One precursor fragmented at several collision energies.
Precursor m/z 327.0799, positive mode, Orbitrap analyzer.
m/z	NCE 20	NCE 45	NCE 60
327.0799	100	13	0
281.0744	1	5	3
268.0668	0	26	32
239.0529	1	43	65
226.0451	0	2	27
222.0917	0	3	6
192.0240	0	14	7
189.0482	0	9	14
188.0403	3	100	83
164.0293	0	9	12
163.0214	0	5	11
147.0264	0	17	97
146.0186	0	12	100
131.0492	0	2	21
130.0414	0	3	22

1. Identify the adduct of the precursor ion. [M+H]+
2. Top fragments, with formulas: 268.0668 C15H12N2OS+, 189.0482 C10H9N2S+, 188.0403 C10H8N2S+
3. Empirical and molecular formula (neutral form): C17H14N2O3S
4. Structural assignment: Nc1nc(-c2ccc(Oc3ccccc3)cc2)c(CC(=O)O)s1
